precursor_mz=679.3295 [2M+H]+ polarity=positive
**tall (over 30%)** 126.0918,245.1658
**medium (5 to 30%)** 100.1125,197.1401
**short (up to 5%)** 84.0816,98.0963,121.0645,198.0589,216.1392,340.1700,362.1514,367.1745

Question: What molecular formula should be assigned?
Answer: C16H25N3O3S
Question: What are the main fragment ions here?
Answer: 245.1658 C15H21N2O+; 198.0589 C9H12NO2S+; 126.0918 C7H12NO+; 100.1125 C6H14N+
Question: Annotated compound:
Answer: N-({4-[(methylsulfamoyl)methyl]phenyl}methyl)azepane-1-carboxamide
Question: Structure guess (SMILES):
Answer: CNS(=O)(=O)Cc1ccc(CNC(=O)N2CCCCCC2)cc1
Question: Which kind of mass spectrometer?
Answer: Bruker timsTOF Pro 2
Question: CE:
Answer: 60 eV
Question: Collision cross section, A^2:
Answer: 249.1
